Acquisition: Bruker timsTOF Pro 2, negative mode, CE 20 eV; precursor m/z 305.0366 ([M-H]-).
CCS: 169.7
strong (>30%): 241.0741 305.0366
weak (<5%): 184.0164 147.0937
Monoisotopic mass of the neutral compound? 306.0441. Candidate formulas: C11H15ClN2O4S (-0.7 ppm), C11H12ClFN2O5 (+6.5 ppm), C9H11F5N2O2S (-7.4 ppm); 82 CHNOPSFCl formulas within 10 ppm. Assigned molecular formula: C11H15ClN2O4S. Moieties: ester; methoxy; primary amine; sulfonamide; benzene ring; aryl chloride. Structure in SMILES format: COC(=O)c1ccc(S(=O)(=O)NCCCN)cc1Cl.
